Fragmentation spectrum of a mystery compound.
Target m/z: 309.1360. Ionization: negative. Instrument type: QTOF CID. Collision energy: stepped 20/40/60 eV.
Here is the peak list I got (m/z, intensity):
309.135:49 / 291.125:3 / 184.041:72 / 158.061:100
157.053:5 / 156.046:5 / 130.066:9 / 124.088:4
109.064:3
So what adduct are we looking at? [M-H]-. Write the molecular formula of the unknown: C17H18N4O2. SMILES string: CCc1cc(NC(=O)Cc2cc3ccccc3[nH]c2=O)n(C)n1.
